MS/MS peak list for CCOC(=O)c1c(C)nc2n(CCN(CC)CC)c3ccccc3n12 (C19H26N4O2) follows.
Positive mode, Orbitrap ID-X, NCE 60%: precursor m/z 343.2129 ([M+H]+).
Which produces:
strong: 100.1117, 72.0804
medium: 44.0493
